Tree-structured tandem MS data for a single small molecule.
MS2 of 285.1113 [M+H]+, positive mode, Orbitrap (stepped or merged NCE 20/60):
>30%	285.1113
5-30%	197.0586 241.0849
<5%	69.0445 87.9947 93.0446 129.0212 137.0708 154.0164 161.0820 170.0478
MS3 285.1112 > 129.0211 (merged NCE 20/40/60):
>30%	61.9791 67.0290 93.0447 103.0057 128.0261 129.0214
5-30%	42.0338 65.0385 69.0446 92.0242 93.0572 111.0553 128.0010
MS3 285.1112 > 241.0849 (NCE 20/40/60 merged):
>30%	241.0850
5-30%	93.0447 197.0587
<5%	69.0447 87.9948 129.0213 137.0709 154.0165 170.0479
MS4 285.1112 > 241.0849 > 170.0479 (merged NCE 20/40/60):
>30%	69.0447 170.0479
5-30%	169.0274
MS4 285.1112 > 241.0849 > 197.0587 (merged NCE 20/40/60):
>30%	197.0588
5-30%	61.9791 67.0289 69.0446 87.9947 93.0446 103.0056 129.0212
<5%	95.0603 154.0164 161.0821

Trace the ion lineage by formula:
C12H18ClN4O2+ -(C2H4O)-> C10H14ClN4O+ -(C3H5NO)-> C7H9ClN3+
C12H18ClN4O2+ -(C2H4O)-> C10H14ClN4O+ -(C2H4O)-> C8H10ClN4+
Formula	C12H17ClN4O2
Smiles	Clc1cc(N2CCOCC2)nc(N2CCOCC2)n1
